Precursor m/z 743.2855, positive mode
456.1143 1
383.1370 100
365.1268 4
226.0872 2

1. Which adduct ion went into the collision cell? [2M+Na]+
2. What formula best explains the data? C22H20N2O3
3. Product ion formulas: 383.1370 C22H20N2NaO3+; 365.1268 C22H18N2NaO2+
4. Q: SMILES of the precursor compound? c1ccccc1CNC(=O)C1Cc2ccccc2CN1C(=O)c1ccco1
5. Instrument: Bruker timsTOF Pro 2
6. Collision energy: 60 eV
7. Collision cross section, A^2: 271.0
